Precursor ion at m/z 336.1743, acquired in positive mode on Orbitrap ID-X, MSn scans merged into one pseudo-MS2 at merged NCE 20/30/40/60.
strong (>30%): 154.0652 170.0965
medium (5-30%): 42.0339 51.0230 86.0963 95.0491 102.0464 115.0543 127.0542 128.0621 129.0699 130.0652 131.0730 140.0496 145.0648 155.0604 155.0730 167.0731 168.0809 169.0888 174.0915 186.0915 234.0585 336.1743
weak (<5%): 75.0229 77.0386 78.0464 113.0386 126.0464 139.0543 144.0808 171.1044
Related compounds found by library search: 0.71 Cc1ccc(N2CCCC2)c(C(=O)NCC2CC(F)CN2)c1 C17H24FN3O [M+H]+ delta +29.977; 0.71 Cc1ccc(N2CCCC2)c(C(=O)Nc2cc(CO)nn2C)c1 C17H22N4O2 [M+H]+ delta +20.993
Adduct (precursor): [M+H]+
Uncharged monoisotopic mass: 335.1667
Possible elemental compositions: C17H22F5N (-0.6 ppm), C17H25N3O2S (+0.8 ppm), C16H27ClFNO3 (+2.0 ppm); 17 CHNOPSFCl formulas within 5 ppm
What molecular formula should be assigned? C17H25N3O2S
Major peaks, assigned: 170.0965 C12H12N+; 168.0809 C12H10N+; 155.0730 C11H9N+; 154.0652 C11H8N+; 128.0621 C10H8+
Which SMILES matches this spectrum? CN(C)c1cccc2c(S(=O)(=O)NCCCCCN)cccc12
State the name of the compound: Dansylcadaverine
